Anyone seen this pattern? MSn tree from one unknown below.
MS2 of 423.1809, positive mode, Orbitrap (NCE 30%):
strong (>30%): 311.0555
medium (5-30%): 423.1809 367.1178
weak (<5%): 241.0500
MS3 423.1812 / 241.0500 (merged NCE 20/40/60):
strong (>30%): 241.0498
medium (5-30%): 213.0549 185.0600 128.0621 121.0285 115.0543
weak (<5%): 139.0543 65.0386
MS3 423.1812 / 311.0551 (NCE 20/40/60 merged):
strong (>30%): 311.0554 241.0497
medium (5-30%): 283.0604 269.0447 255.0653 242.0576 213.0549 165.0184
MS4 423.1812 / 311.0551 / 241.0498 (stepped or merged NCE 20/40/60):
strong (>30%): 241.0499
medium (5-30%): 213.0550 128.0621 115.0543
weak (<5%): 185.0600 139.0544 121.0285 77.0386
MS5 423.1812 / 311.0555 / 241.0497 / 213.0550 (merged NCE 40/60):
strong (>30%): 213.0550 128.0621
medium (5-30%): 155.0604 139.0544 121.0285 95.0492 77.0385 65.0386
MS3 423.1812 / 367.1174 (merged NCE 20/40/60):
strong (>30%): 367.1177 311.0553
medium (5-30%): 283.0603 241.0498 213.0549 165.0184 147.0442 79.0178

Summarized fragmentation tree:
C25H27O6+, minus C11H18O2 gives C14H9O4+
C25H27O6+, minus C8H16 gives C17H11O6+, minus C3H2O2 gives C14H9O4+, minus CO gives C13H9O3+
C25H27O6+, minus C4H8 gives C21H19O6+
{"adduct": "[M+H]+", "formula": "C25H26O6", "np_class": "Shikimates and Phenylpropanoids / Flavonoids / Flavones", "smiles": "CC(C)=CCc1c(-c2ccc(O)cc2O)oc2c(CC=C(C)C)c(O)cc(O)c2c1=O", "name": "Mulberrin", "main_genus": "Morus"}
